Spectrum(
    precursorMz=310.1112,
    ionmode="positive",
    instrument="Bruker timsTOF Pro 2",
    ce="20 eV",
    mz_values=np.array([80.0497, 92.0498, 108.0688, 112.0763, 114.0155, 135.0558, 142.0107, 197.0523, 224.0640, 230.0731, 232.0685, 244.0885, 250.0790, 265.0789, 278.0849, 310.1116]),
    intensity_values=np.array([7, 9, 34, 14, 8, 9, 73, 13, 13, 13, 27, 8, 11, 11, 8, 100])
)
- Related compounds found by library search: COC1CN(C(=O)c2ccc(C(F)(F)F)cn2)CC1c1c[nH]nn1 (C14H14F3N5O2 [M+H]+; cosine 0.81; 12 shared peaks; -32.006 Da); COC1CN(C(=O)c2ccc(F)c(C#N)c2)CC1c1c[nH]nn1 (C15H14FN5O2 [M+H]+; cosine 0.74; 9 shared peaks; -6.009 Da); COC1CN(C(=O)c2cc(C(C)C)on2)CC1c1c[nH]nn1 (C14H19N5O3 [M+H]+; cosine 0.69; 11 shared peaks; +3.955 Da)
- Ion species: [M+H]+
- Empirical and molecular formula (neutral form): C13H13F2N5O2
- Annotate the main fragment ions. 197.0523 C9H7F2N2O+, 142.0107 C6H2F2NO+, 112.0763 C6H10NO+
- Lost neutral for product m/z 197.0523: C4H7N3O
- Resolved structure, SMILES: COC1CN(C(=O)c2ncc(F)cc2F)CC1c1c[nH]nn1
